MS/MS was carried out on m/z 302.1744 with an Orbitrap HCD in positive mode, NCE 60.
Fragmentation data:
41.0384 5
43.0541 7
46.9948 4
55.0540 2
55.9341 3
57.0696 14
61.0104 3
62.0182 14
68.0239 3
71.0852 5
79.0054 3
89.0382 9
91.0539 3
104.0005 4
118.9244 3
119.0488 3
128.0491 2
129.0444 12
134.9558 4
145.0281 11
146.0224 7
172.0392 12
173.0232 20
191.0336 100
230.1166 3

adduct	[M+H]+
neutral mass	301.1678
precursor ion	C18H24NO3+
fragments	173.0232 C10H5O3+, 172.0392 C10H6NO2+, 57.0696 C4H9+
diagnostic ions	57.0696 = butyl cation
formula	C18H23NO3
rdbe	8
groups	amide, benzene ring
smiles	CCCCC(CC)CNC(=O)c1cc2ccccc2c(=O)o1
